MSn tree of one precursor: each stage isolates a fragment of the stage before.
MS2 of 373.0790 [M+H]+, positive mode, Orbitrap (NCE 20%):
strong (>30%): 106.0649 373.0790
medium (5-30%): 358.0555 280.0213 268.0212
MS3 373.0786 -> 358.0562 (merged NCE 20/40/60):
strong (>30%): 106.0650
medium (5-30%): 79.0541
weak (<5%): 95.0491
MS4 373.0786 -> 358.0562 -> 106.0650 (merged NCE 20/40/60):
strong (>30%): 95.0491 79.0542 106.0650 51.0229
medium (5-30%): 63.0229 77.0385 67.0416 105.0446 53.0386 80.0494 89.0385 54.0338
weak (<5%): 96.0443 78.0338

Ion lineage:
C17H17N4O2S2+ -(CH3)-> C16H14N4O2S2+ -(C9H6N3O2S2)-> C7H8N+
FORMULA: C17H16N4O2S2
SMILES: Cn1c2cc([S+](C)[O-])sc2c2cnn(Cc3cccc(N)c3)c(=O)c21
